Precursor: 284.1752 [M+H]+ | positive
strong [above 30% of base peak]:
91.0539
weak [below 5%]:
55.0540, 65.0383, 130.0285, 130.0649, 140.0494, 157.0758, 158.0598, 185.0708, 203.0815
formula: C17H21N3O
diagnostic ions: 91.0539 = benzyl/tropylium
smiles: CC1(C)CCCN1C(=O)c1ccn(Cc2ccccc2)n1
instrument: Orbitrap ID-X
collision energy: NCE 60%
